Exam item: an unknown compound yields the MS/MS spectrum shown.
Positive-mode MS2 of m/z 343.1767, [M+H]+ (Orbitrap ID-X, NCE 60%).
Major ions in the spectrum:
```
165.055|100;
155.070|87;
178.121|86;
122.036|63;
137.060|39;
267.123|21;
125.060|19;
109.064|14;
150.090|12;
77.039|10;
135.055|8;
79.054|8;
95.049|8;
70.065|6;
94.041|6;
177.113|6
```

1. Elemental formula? C18H22N4O3
2. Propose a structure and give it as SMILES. COc1cc(OC)cc(C(=O)NCc2ccnc(N3CCCC3)n2)c1
